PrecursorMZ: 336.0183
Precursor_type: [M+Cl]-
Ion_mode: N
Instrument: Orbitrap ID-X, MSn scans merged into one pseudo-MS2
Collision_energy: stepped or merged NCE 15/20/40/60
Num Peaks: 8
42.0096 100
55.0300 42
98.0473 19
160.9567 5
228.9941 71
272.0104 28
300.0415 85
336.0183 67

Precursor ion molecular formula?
C11H13Cl3N5O-
Assign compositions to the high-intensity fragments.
300.0415 C11H12Cl2N5O-; 272.0104 C9H8Cl2N5O-; 160.9567 C6H3Cl2O-; 98.0473 C2H4N5-
Formula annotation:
C11H13Cl2N5O
From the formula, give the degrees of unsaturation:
7
Top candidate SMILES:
c1c(Cl)cc(CNc2nnnn2C)c(OCC)c1Cl
